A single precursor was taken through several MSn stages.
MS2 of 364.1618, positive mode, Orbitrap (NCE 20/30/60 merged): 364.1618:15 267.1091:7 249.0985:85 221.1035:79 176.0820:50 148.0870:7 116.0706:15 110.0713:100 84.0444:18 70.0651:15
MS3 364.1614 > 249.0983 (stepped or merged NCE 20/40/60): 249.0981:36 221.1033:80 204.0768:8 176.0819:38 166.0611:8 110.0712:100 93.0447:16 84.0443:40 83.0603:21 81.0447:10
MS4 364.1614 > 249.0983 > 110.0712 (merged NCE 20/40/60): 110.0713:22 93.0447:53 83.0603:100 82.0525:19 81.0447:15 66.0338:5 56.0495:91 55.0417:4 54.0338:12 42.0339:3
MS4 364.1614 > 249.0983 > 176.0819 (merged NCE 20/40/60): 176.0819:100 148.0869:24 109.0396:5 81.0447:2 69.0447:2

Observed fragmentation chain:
C16H22N5O5+ -(C5H9NO2)-> C11H13N4O3+ -(C6H5NO3)-> C5H8N3+
C16H22N5O5+ -(C5H9NO2)-> C11H13N4O3+ -(C2H3NO2)-> C9H10N3O+
- What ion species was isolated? [M+H]+
- What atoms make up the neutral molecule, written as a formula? C16H21N5O5
- Assigned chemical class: Organic Polymers / Polypeptides
- What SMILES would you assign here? O=C1CCC(C(=O)NC(Cc2cnc[nH]2)C(=O)N2CCCC2C(=O)O)N1
- Any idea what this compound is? Pglu-his-pro
